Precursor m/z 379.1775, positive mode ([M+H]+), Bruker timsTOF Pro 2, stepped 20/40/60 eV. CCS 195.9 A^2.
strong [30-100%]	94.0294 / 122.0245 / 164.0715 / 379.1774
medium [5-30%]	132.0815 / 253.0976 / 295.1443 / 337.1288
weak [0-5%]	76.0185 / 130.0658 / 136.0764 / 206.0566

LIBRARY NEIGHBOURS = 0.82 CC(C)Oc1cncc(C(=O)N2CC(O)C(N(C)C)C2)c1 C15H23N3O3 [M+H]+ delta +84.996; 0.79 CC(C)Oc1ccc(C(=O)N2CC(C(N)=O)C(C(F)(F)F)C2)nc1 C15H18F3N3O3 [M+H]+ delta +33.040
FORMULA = C21H22N4O3
FRAGMENTS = 295.1443 C18H19N2O2+; 253.0976 C15H13N2O2+; 164.0715 C9H10NO2+; 122.0245 C6H4NO2+; 94.0294 C5H4NO+
SMILES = Cc1nnc(C2Cc3ccccc3CN2C(=O)c2cncc(OC(C)C)c2)o1
